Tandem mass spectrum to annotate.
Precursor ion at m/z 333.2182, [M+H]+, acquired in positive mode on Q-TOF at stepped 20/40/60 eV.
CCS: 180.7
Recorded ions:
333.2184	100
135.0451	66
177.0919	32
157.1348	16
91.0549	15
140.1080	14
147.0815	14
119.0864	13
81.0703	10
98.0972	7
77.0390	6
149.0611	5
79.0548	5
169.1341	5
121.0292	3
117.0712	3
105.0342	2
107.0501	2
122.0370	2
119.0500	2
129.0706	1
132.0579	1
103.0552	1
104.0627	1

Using [M+H]+, the arithmetic 333.2182 - 1.0073 gives 332.2109 Da for M.
The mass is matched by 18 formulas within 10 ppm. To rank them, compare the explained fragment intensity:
C19H28N2O3 +2.8 ppm, 100%
C14H29ClN6O +5.4 ppm, 71%
C12H28N8OS +0.7 ppm, 44%
C13H29N6O2P +5.9 ppm, 44%
Of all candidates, C19H28N2O3 explains the product ions best (+2.8 ppm, RDBE 7).
Formulas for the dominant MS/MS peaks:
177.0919 C11H13O2+, loss of C8H16N2O
157.1348 C8H17N2O+, loss of C11H12O2
147.0815 C10H11O+, loss of C9H18N2O2
140.1080 C8H14NO+, loss of C11H15NO2
119.0864 C9H11+, loss of C10H18N2O3
91.0549 C7H7+, loss of C12H22N2O3
81.0703 C6H9+, loss of C13H20N2O3
Likely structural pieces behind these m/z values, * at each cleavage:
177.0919 *CC(C)(C)c1ccc2c(c1)OCO2
157.1348 *NC1CCC(NC(C)=O)CC1
140.1080 *C1CCC(NC(C)=O)CC1
81.0703 *C1CCC(*)CC1
It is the C19H28N2O3 compound drawn as CC(=O)NC1CCC(NCC(C)(C)c2ccc3c(c2)OCO3)CC1.
